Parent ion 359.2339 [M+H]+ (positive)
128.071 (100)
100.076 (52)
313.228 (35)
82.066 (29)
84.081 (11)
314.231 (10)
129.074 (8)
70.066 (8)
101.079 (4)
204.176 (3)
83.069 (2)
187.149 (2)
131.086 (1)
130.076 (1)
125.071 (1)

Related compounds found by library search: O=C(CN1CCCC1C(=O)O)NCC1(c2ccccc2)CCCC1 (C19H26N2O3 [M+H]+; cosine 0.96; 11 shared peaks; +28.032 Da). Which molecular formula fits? C21H30N2O3. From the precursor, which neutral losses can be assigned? CH2O2 (formic acid (or H2O + CO)) to 313.228. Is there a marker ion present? 70.066 = pyrrolinium (proline/pyrrolidine immonium). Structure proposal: CC(C)(C)c1ccc(C2CCCN2C(=O)CN2CCCC2C(=O)O)cc1. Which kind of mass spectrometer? Bruker timsTOF Pro 2. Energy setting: 40 eV. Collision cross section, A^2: 191.8.
